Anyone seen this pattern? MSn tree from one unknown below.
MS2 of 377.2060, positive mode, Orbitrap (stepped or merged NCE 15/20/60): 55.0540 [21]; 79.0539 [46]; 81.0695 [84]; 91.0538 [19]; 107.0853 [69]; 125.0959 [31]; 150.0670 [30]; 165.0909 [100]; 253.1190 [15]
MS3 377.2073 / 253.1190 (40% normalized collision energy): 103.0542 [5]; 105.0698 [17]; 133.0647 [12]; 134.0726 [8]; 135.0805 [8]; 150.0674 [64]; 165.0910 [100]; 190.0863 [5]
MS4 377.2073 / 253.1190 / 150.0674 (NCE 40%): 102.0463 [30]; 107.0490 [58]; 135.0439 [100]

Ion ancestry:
C20H29N2O5+, minus C8H12O gives C12H17N2O4+, minus C3H7N2O2 gives C9H10O2+
Question: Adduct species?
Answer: [M+H]+
Question: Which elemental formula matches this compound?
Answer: C20H28N2O5
Question: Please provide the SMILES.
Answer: COc1ccc(CCNC(=O)C(=O)NC2CC3(COC(C)C3)C2)cc1OC
